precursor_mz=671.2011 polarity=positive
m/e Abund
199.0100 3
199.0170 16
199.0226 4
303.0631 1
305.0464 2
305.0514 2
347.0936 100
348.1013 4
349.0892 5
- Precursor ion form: [2M+Na]+
- Suggest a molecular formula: C17H16N4OS
- Main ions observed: 347.0936 C17H16N4NaOS+
- Structure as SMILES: CC1CN(Cc2csc(-c3ncccn3)n2)c2ccccc2O1
- Instrument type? Bruker timsTOF Pro 2
- Energy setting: 60 eV
- Collision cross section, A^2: 232.0
